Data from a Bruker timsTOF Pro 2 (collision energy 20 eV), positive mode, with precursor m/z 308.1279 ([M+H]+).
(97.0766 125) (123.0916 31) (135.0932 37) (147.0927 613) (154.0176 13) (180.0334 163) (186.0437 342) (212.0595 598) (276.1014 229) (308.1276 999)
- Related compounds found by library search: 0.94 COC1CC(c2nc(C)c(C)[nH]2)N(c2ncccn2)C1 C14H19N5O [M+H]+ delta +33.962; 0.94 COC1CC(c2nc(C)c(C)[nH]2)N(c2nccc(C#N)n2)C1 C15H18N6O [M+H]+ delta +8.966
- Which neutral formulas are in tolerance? C14H18ClN5O (+2.1 ppm), C9H18ClF4N5 (+6.3 ppm), C9H18FN7O2S (-6.7 ppm), C9H15F6N5 (-8.3 ppm); 39 CHNOPSFCl formulas within 10 ppm
- What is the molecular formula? C14H18ClN5O
- Molecular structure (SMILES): COC1CC(c2nc(C)c(C)[nH]2)N(c2ncc(Cl)cn2)C1
